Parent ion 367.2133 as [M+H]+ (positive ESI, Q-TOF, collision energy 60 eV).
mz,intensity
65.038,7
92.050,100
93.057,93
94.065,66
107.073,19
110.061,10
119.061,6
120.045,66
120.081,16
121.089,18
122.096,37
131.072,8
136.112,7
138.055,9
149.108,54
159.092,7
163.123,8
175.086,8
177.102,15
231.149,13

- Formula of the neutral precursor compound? C21H26N4O2
- Tentative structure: Cc1cc(C(=O)N2CC(C)(C)N(C(=O)c3ccnc(C)c3)CC2C)ccn1
